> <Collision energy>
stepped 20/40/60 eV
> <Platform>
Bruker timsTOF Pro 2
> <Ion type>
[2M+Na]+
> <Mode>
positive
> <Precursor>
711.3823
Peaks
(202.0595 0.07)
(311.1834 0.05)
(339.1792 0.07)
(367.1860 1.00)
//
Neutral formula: C17H24N6O2
Output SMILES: C1(CCNC(=O)c2nnn(Cc3nnc(C)o3)c2C)CC2CCC1C2
